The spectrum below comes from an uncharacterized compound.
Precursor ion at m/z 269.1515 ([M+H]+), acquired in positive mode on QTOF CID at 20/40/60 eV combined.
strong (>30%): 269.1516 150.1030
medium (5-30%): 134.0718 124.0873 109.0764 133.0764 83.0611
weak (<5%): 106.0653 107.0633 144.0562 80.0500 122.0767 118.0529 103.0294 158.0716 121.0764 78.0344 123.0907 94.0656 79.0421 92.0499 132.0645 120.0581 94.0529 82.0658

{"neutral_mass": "268.1436", "formula": "C14H16N6", "smiles": "Cc1nn(C)c2c1CC(Nc1ncccc1C#N)CN2"}
